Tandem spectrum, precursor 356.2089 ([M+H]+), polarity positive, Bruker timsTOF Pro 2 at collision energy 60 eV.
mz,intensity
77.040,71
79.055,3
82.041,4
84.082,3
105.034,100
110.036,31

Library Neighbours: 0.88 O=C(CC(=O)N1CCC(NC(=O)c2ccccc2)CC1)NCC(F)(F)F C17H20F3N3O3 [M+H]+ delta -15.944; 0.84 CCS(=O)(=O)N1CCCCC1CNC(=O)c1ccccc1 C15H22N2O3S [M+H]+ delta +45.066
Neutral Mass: 355.2008
Formula: C19H25N5O2
Rdbe: 10
Smiles: CC(C)n1cc(NC(=O)N2CCC(NC(=O)c3ccccc3)CC2)cn1
